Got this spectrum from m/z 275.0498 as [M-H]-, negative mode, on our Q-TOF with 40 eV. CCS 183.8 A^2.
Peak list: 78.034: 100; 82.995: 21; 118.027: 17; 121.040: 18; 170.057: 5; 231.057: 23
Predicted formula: C13H12N2O3S
Structural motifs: carboxylic acid; amide; pyridine; thiophene
Annotated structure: CC(NC(=O)c1ccc(C(=O)O)nc1)c1ccsc1
